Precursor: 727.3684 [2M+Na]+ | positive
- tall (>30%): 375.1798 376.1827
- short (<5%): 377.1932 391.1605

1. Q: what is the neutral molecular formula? C20H24N4O2
2. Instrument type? Bruker timsTOF Pro 2
3. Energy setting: stepped 20/40/60 eV
4. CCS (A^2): 252.3
